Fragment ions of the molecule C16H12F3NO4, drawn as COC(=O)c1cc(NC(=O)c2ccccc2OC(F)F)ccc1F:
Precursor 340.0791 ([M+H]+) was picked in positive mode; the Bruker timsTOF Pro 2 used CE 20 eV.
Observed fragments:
**LOW ABUNDANCE** 200.052,340.079
**LESS ABUNDANT** 308.054
**ABUNDANT** 121.029,320.073
Ion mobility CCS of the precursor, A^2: 174.5
